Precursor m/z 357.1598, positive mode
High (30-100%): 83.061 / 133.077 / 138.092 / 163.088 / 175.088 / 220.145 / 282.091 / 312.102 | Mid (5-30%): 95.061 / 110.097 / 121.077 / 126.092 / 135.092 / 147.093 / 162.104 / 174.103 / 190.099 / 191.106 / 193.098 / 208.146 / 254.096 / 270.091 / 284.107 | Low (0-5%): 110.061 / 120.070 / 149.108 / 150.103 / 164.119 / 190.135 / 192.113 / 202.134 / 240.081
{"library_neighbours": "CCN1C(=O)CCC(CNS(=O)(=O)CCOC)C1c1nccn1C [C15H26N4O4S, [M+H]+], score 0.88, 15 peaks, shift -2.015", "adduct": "[M+H]+", "formula": "C15H24N4O4S", "neutral_losses": "C2H7N (dimethylamine or ethylamine) to 312.102", "rdbe": "6", "smiles": "CCN1C(=O)CCC(CNS(=O)(=O)C2COC2)C1c1nccn1C", "instrument": "Bruker timsTOF Pro 2", "collision_energy": "40 eV", "ccs": "179.8"}
